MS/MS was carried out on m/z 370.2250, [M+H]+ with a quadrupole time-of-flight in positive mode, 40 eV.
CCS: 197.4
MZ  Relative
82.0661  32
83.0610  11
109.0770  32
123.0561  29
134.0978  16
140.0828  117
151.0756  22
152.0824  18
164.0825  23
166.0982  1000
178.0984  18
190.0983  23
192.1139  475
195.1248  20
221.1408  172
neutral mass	369.2165
precursor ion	C20H28N5O2+
fragments	221.1408 C11H17N4O+; 192.1139 C10H14N3O+; 166.0982 C8H12N3O+; 140.0828 C6H10N3O+; 109.0770 C6H9N2+; 82.0661 C5H8N+
formula	C20H27N5O2
rdbe	10
groups	amide; methoxy; tertiary amine; aniline nitrogen; benzene ring; piperazine; pyrimidine
smiles	CCc1ccccc1NC(=O)CN1CCN(c2nc(C)cc(OC)n2)CC1
name	N-(2-ethylphenyl)-2-[4-(4-methoxy-6-methylpyrimidin-2-yl)piperazin-1-yl]acetamide
